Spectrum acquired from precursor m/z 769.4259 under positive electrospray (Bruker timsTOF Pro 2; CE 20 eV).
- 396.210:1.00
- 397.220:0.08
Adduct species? [2M+Na]+
Molecular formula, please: C21H31N3OS
What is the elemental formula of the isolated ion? C42H62N6NaO2S2+
